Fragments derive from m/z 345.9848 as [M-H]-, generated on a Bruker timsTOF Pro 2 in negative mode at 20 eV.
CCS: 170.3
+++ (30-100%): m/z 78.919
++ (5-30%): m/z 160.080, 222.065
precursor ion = C13H14BrClNO3-
diagnostic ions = 78.919 = bromide
formula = C13H15BrClNO3
smiles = c1ccc(Cl)c(Br)c1CN(C)C(=O)C(C)(C)C(=O)O
name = 2-{[(2-bromo-3-chlorophenyl)methyl](methyl)carbamoyl}-2,2-dimethylacetic acid
